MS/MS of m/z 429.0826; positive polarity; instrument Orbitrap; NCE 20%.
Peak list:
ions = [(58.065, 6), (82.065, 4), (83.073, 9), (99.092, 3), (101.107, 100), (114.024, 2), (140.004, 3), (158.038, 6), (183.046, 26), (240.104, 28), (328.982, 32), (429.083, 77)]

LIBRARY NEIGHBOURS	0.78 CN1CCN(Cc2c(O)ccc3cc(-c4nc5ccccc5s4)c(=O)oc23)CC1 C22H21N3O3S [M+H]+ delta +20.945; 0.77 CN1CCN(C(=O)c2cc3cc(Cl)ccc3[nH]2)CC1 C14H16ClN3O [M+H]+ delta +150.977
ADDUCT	[M+H]+
FORMULA	C17H21ClN4O3S2
FRAGMENTS	328.982 C12H10ClN2O3S2+, 101.107 C5H13N2+, 83.073 C5H9N+, 82.065 C5H8N+, 58.065 C3H8N+
CLASS	Benzenoids > Benzene and substituted derivatives > Benzenesulfonamides
SMILES	Cc1c(Cl)cccc1S(=O)(=O)Nc1nc(CC(=O)N2CCN(C)CC2)cs1
